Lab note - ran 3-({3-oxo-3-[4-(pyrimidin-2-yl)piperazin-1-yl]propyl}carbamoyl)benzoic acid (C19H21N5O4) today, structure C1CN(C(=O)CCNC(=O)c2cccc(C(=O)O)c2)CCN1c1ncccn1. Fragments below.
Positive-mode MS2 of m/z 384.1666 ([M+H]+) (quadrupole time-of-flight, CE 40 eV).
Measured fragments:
+++ (>30%): 149.0239 [C8H5O3+] / 122.0719 [C6H8N3+]. ++ (5-30%): 219.1253 [C11H15N4O+] / 178.0509 [C9H8NO3+] / 165.1138 [C8H13N4+] / 148.0874 [C8H10N3+]. + (<5%): 220.0610 [C11H10NO4+] / 166.0505 [C8H8NO3+] / 121.0291 [C7H5O2+].
